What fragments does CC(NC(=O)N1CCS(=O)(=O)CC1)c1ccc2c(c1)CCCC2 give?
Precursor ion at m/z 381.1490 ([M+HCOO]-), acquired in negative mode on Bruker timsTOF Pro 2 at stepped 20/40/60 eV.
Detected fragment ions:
**major, above 30% of base peak** 335.144 [C17H23N2O3S-],134.028 [C4H8NO2S-]
**moderate, 5-30%** 243.152,217.133 [C13H17N2O-]
**minor, below 5%** 243.146,64.971 [HO2S-],217.139
Collision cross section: 192.2
